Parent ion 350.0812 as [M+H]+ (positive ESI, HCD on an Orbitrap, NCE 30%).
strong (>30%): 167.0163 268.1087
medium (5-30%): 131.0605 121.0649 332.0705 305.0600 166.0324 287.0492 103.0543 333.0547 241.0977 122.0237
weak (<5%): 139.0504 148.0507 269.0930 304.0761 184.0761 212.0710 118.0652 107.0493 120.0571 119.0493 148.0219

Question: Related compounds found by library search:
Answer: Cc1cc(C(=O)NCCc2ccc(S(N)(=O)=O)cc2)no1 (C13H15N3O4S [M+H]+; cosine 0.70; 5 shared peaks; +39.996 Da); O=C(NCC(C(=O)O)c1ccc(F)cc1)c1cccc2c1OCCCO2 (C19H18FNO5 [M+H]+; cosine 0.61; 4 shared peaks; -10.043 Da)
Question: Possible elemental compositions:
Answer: C7H15Cl2F2N9O (-1.6 ppm), C15H15N3O5S (+2.0 ppm), C10H10F3N7O4 (-2.0 ppm); 50 CHNOPSFCl formulas within 5 ppm
Question: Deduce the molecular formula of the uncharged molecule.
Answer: C15H15N3O5S
Question: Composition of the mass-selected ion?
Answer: C15H16N3O5S+
Question: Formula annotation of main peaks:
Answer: 332.0705 C15H14N3O4S+, 305.0600 C14H13N2O4S+, 167.0163 C8H7O2S+, 166.0324 C8H8NOS+, 131.0605 C8H7N2+
Question: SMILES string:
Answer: NS(=O)(=O)c1ccc(CCNC(=O)c2ccnc(C(=O)O)c2)cc1
